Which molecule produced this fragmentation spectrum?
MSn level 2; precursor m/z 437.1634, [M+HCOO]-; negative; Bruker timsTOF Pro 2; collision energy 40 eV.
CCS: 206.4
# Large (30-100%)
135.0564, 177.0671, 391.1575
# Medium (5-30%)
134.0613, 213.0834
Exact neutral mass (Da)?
392.1649
Report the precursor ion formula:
C23H22FN4O4-
Major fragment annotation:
391.1575 C22H20FN4O2-, 213.0834 C13H10FN2-, 177.0671 C9H9N2O2-, 135.0564 C7H7N2O-, 134.0613 C8H8NO-
What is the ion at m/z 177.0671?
C9H9N2O2-
Neutral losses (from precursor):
CH2O2 (formic acid from the adduct) to 391.1575
Candidate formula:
C22H21FN4O2
Compute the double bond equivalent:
14
Functional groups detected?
amide, benzene ring, pyrazole, aryl fluoride
Compound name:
3-acetamido-N-[1-(2-fluorophenyl)-4,5,6,7-tetrahydro-1H-indazol-4-yl]benzamide
SMILES:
C1CCC(NC(=O)c2cccc(NC(C)=O)c2)c2cnn(-c3ccccc3F)c21
